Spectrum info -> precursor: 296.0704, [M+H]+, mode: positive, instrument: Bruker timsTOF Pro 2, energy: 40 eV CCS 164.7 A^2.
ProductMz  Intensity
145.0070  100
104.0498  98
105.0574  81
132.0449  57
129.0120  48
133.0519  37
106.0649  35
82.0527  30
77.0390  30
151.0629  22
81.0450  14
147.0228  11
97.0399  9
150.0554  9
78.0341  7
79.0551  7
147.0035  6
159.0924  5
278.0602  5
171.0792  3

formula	C12H13N3O4S
smiles	Cc1ccc(NS(=O)(=O)c2cnn(C)c2)cc1C(=O)O
